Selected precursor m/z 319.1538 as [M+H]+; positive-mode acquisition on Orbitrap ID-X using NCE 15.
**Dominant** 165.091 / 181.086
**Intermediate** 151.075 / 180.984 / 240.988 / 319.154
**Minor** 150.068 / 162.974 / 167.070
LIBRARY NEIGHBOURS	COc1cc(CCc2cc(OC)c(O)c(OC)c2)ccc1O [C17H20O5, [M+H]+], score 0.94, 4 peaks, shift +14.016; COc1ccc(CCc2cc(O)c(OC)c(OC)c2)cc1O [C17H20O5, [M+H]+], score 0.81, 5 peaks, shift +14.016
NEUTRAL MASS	318.1467
FORMULA	C18H22O5
PRECURSOR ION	C18H23O5+
CLASS	Phenylpropanoids and polyketides / Stilbenes
NP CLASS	Shikimates and Phenylpropanoids; Stilbenoids
GROUPS	phenol; methoxy; benzene ring
SMILES	c1cc(OC)c(OC)cc1CCc1cc(OC)c(O)c(OC)c1
NAME	Chrysotoxine
REPORTED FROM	Dendrobium nobile, Dendrobium chryseum, among others
